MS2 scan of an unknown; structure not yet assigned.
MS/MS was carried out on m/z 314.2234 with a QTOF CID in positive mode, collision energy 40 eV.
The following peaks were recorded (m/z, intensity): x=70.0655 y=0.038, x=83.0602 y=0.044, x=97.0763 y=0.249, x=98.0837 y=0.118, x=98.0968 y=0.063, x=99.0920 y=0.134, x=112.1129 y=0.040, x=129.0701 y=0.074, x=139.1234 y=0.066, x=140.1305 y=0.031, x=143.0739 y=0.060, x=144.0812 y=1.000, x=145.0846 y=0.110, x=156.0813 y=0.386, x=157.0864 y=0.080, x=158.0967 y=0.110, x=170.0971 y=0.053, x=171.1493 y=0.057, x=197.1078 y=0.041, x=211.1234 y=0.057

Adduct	[M+H]+
Neutral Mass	313.2154
Precursor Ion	C19H28N3O+
Fragments	156.0813 C11H10N+, 144.0812 C10H10N+, 97.0763 C5H9N2+
Formula	C19H27N3O
Rdbe	8
Groups	alcohol, tertiary amine, benzene ring, pyridine, piperazine
Smiles	Cc1cc(CN2CCN(CC(C)(C)O)CC2)c2ccccc2n1
Name	2-methyl-1-{4-[(2-methylquinolin-4-yl)methyl]piperazin-1-yl}propan-2-ol
